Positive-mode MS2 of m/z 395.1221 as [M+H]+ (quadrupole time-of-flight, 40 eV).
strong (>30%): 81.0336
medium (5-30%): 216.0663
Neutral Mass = 394.1140
Formula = C19H17F3N2O4
Smiles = O=C(c1ccc(CN2C(=O)CCC2=O)cc1)N(Cc1ccco1)CC(F)(F)F
Name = 4-[(2,5-dioxopyrrolidin-1-yl)methyl]-N-[(furan-2-yl)methyl]-N-(2,2,2-trifluoroethyl)benzamide
